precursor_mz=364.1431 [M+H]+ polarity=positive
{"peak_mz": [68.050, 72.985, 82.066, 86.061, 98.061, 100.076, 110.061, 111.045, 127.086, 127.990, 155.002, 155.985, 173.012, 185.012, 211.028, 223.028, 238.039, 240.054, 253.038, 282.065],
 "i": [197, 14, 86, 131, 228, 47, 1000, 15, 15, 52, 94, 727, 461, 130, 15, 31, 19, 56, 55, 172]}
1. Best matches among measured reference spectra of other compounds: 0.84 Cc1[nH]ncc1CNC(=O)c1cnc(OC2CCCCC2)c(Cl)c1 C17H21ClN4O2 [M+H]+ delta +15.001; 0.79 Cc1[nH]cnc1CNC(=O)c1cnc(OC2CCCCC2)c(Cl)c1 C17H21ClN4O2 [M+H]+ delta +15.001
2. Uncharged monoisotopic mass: 363.1350
3. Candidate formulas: C15H25NO7S (+1.8 ppm), C18H22ClN3O3 (+2.4 ppm), C12H23ClN7O2P (+5.2 ppm), C14H26N3O4PS (-6.4 ppm), C16H21ClF3N3O (+9.1 ppm); 88 CHNOPSFCl formulas within 10 ppm
4. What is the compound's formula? C18H22ClN3O3
5. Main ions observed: 282.065 C12H13ClN3O3+, 185.012 C7H6ClN2O2+, 173.012 C6H6ClN2O2+, 155.985 C6H3ClNO2+, 155.002 C6H4ClN2O+, 110.061 C6H8NO+, 98.061 C5H8NO+, 68.050 C4H6N+
6. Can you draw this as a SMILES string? Cc1noc(C)c1CNC(=O)c1cnc(OC2CCCCC2)c(Cl)c1
7. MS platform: Bruker timsTOF Pro 2
8. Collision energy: 40 eV
9. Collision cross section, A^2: 200.4
